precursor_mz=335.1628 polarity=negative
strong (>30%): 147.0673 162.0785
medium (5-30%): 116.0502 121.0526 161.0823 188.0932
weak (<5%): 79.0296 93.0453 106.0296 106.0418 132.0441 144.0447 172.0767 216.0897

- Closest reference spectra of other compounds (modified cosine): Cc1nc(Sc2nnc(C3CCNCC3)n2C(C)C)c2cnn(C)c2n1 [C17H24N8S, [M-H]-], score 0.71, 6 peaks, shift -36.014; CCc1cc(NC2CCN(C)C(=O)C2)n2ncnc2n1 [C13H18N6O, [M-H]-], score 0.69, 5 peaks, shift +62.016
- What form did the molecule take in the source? [M-H]-
- Possible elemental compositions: C20H23F3O (-0.1 ppm), C18H20N6O (+0.6 ppm), C16H25N4O2P (-4.3 ppm), C14H25F5O3 (-6.9 ppm), C11H25N6O4P (+7.7 ppm); 41 CHNOPSFCl formulas within 10 ppm
- State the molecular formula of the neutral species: C18H20N6O
- Formula, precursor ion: C18H19N6O-
- Does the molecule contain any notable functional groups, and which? amide, benzene ring, pyrazole, pyrimidine
- 2D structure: Cc1nc(NC(C)C(=O)N2Cc3ccccc3C2)c2cnn(C)c2n1
- MS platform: Bruker timsTOF Pro 2
- Which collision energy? 40 eV
- Collision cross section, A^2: 186.9
